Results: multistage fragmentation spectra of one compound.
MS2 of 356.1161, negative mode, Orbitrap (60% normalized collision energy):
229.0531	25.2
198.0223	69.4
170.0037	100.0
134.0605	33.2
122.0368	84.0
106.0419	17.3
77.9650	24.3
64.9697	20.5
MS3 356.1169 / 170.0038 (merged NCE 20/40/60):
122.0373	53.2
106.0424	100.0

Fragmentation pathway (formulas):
C16H22NO6S-, minus C9H16NO3 gives C7H6O3S-
ADDUCT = [M-H]-
FORMULA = C16H23NO6S
SMILES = C1CCC(C(=O)O)CN1S(=O)(=O)c1ccc(OCCOC)c(C)c1
